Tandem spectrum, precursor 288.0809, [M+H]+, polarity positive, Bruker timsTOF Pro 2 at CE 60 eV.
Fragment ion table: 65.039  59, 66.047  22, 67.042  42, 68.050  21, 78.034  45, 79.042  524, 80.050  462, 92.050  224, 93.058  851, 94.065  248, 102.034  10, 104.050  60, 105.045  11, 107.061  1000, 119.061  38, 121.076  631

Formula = C14H13N3O2S
Groups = nitrile; sulfonamide; benzene ring; pyridine
Name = 2-cyano-N-methyl-N-[(pyridin-3-yl)methyl]benzene-1-sulfonamide
Smiles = CN(Cc1cccnc1)S(=O)(=O)c1ccccc1C#N
